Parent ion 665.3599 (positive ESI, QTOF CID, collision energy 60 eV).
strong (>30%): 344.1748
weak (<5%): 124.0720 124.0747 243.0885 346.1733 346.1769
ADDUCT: [2M+Na]+
FORMULA: C17H24FN3O2
SMILES: O=C(NC1CCCN(c2ccccc2F)C1)N1CCC(CO)C1
NAME: N-[1-(2-fluorophenyl)piperidin-3-yl]-3-(hydroxymethyl)pyrrolidine-1-carboxamide
